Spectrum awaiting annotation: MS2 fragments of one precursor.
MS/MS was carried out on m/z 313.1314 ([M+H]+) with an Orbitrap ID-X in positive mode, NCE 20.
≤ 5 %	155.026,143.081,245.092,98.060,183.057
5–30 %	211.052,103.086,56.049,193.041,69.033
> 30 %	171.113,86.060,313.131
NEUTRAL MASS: 312.1241
PRECURSOR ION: C15H22ClN2O3+
FRAGMENTS: 211.052 C11H12ClO2+; 171.113 C8H15N2O2+; 103.086 C4H11N2O+; 86.060 C4H8NO+; 56.049 C3H6N+
FORMULA: C15H21ClN2O3
RDBE: 6
GROUPS: amide; benzene ring; morpholine; aryl chloride
SMILES: Cc1cc(Cl)ccc1OCCCC(=O)NN1CCOCC1
